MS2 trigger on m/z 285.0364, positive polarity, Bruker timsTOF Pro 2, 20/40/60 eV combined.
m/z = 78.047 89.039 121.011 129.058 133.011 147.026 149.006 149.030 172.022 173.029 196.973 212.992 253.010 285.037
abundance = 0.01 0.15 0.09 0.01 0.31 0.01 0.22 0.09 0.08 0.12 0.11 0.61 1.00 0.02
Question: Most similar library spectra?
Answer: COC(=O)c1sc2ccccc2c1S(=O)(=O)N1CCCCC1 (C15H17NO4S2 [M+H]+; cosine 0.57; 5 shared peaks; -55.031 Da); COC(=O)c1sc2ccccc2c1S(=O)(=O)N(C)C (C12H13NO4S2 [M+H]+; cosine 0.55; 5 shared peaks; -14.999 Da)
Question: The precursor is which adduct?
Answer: [M+H]+
Question: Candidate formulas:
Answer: C11H12N2O3S2 (+0.7 ppm), C7H8F3N4O3P (+1.8 ppm), C9H14FO5PS (+2.7 ppm); 59 CHNOPSFCl formulas within 10 ppm
Question: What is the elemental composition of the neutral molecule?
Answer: C11H12N2O3S2
Question: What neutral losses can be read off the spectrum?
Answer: CH4O (methanol) to 253.010
Question: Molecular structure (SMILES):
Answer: COCc1nc(-c2ccc(S(N)(=O)=O)cc2)cs1
